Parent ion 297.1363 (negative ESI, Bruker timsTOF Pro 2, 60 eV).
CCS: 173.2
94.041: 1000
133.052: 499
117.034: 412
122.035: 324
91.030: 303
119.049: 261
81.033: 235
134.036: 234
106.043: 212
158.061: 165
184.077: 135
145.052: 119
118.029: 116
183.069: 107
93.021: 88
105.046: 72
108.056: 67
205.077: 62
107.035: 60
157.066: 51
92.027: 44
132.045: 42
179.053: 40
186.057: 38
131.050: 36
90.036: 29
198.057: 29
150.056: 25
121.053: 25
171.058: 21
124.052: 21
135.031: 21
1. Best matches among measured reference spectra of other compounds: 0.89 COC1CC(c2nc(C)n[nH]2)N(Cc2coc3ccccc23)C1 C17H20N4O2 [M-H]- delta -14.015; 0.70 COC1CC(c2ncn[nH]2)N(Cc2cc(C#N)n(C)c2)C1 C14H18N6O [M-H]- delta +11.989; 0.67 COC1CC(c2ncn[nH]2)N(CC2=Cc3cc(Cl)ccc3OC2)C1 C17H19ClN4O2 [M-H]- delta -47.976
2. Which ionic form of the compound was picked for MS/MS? [M-H]-
3. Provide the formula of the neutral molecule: C16H18N4O2
4. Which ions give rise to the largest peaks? 133.052 C6H5N4-; 94.041 C4H4N3-; 91.030 C5H3N2-
5. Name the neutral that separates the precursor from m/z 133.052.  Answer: C10H12O2
6. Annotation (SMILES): COC1CC(c2ncn[nH]2)N(Cc2coc3ccccc23)C1
